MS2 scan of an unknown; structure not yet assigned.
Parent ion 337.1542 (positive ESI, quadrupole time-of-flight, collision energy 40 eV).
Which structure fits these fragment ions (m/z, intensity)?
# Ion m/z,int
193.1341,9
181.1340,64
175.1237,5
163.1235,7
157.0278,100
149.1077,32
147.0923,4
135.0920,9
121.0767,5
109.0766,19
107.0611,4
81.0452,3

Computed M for [M+H]+: 337.1542 - 1.0073 = 336.1469
Of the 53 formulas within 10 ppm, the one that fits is C15H21ClN6O (+1.1 ppm, RDBE 8).
Assigned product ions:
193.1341 C11H17N2O+, loss of C4H5ClN4
181.1340 C10H17N2O+, loss of C5H5ClN4
163.1235 C10H15N2+, loss of C5H7ClN4O
157.0278 C5H6ClN4+, loss of C10H16N2O
149.1077 C9H13N2+, loss of C6H9ClN4O
135.0920 C8H11N2+, loss of C7H11ClN4O
109.0766 C6H9N2+, loss of C9H13ClN4O
Top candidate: 5-chloro-N4-{[(2R,3S)-2-(1-ethyl-1H-pyrazol-4-yl)oxan-3-yl]methyl}pyrimidine-4,6-diamine, C15H21ClN6O, SMILES CCn1cc(C2OCCCC2CNc2ncnc(N)c2Cl)cn1
